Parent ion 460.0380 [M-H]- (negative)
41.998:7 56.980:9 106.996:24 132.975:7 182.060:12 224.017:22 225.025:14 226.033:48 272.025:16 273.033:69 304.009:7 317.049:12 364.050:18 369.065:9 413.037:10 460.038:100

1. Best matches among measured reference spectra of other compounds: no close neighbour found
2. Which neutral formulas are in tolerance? C14H11F3N7O6P (-1.7 ppm), C18H15N5O6S2 (-2.4 ppm), C14H17F2NO12S (+2.9 ppm), C17H7F4N9OS (+4.9 ppm), C20H16ClF4NO3S (-4.9 ppm); 192 CHNOPSFCl formulas within 5 ppm
3. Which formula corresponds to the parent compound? C18H15N5O6S2
4. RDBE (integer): 14
5. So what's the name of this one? Necrosulfonamide
6. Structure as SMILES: [N+](=O)([O-])c1ccc(C=CC(=O)Nc2ccc(S(=O)(=O)Nc3nccnc3OC)cc2)s1
7. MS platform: Orbitrap ID-X
8. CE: merged NCE 20/30/60
